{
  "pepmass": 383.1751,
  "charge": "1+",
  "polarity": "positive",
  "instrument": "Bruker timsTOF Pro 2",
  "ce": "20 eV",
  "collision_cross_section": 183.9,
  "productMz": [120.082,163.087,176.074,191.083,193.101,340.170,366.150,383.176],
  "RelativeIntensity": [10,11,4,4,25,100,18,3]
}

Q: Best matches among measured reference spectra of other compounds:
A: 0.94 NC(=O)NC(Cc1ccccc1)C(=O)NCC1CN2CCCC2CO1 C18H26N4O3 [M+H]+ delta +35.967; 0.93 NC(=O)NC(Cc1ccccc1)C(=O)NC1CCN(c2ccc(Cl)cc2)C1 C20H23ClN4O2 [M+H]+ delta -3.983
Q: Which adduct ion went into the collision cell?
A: [M+H]+
Q: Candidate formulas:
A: C17H26N4O4S (+0.9 ppm), C12H27ClN8O2S (+3.1 ppm), C18H27FN4S2 (+4.5 ppm), C16H28ClF5O2 (-5.2 ppm), C21H18N8 (+6.2 ppm); 89 CHNOPSFCl formulas within 10 ppm
Q: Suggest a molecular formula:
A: C17H26N4O4S
Q: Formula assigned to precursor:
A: C17H27N4O4S+
Q: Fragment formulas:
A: 366.150 C17H24N3O4S+, 340.170 C16H26N3O3S+, 176.074 C7H14NO2S+, 163.087 C9H11N2O+, 120.082 C8H10N+
Q: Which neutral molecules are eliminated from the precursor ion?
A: H3N (ammonia) to 366.150; CHNO (isocyanic acid) to 340.170
Q: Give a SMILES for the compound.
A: CCS(=O)(=O)N1CCC(NC(=O)C(Cc2ccccc2)NC(N)=O)CC1
